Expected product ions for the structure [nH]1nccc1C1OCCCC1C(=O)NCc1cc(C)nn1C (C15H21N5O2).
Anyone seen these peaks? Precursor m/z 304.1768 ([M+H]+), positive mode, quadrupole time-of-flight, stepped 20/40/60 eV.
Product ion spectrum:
80.0500 39, 81.0456 135, 95.0247 36, 97.0767 47, 107.0613 76, 109.0767 1000, 126.1032 236, 133.0766 109, 135.0923 235, 151.0508 40, 152.0825 310, 153.1029 204, 161.0715 45, 179.0822 336, 187.0986 42, 304.1777 348
Ion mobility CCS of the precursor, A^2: 164.1
